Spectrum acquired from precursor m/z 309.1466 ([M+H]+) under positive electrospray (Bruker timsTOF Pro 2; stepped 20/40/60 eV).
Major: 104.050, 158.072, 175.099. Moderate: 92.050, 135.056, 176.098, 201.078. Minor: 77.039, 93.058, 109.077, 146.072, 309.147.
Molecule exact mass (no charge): 308.1386. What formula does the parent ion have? C16H17N6O+. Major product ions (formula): 201.078 C10H9N4O+, 175.099 C9H11N4+, 158.072 C9H8N3+, 146.072 C8H8N3+, 135.056 C7H7N2O+, 109.077 C6H9N2+, 93.058 C6H7N+, 92.050 C6H6N+. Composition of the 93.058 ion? C6H7N+. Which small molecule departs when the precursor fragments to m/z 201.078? C6H8N2. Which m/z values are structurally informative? 77.039 = phenyl. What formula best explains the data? C16H16N6O. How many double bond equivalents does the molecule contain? 12. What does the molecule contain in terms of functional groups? urea; benzene ring; pyridine. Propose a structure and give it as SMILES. O=C(NCc1cccnc1)NCc1nc(-c2ccccc2)n[nH]1.
